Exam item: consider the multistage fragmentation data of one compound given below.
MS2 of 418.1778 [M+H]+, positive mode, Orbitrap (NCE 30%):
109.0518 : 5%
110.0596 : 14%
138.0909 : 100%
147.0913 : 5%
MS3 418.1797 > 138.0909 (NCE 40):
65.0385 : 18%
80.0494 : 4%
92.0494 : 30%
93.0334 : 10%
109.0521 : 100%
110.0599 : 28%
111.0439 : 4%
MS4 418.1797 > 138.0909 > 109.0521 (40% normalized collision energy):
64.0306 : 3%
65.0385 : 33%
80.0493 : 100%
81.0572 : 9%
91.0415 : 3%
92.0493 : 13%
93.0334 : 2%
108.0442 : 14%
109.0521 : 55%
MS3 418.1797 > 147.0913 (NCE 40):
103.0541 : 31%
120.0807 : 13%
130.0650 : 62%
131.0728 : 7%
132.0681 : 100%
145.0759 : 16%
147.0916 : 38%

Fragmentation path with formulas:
C21H28N3O4S+ -(C13H16N2O3S)-> C8H12NO+ -(C2H5)-> C6H7NO+
C21H28N3O4S+ -(C12H17NO4S)-> C9H11N2+
1. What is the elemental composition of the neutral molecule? C21H27N3O4S
2. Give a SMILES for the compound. CCCS(=O)(=O)N1CCCc2cc(NC(=O)Nc3ccccc3OCC)ccc21
